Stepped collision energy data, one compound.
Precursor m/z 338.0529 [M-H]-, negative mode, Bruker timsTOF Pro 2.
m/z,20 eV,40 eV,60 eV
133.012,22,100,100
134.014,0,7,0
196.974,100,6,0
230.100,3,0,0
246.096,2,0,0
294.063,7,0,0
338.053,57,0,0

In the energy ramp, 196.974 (C8H5O2S2-) starts as the base peak and 133.012 (C8H5S-) ends as it.
Question: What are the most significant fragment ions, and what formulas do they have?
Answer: 196.974 C8H5O2S2-, 133.012 C8H5S-
Question: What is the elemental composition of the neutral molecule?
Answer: C15H17NO4S2
Question: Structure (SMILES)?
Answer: c1ccc2scc(S(=O)(=O)N3CCCC(C)C3C(=O)O)c2c1
